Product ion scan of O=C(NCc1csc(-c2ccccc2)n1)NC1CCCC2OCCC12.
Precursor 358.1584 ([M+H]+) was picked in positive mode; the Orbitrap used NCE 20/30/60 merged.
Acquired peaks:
BEGIN PEAKS
44.979,"6"
70.995,"46"
79.054,"4"
104.049,"12"
119.073,"2"
142.123,"2"
174.037,"100"
191.064,"82"
217.043,"12"
358.157,"3"
END PEAKS
